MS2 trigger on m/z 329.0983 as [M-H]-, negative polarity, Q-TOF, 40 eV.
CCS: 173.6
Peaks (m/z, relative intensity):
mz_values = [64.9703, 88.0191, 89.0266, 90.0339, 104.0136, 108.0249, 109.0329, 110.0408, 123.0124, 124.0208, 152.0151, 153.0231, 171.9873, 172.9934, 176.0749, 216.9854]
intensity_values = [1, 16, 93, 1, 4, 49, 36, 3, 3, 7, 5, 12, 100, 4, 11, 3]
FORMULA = C14H19FN2O4S
GROUPS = carboxylic acid, aniline nitrogen, sulfonamide, benzene ring, aryl fluoride
SMILES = CN(C1CCCCC1)S(=O)(=O)Nc1ccc(F)c(C(=O)O)c1
